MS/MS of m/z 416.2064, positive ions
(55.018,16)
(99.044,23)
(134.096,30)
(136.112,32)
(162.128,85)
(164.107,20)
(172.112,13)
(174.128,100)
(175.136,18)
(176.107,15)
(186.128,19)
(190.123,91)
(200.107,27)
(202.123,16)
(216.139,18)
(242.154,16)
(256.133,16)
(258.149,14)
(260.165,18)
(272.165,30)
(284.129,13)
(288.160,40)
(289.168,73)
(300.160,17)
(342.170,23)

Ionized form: [M+H]+. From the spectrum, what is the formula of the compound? C23H29NO6. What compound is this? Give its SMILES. COC1=C(C)C(=O)OC12C(=O)C(C)=C1CCCCN3C(C4CC(C)C(=O)O4)CCC132. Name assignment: Protostemotinine. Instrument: Orbitrap ID-X. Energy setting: 60% (normalized).
